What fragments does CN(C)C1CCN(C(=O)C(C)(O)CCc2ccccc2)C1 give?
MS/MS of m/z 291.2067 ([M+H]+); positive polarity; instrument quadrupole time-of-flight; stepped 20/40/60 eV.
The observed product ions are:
70.0660 8
87.0924 11
91.0546 100
98.0971 4
113.0715 8
115.1235 14
131.0861 14
141.0704 2
141.1029 9
149.0966 7
159.0810 6
181.1342 6
228.1389 7
245.1655 4
245.2017 3
246.1499 4
263.1761 9
273.1967 28
291.2072 54
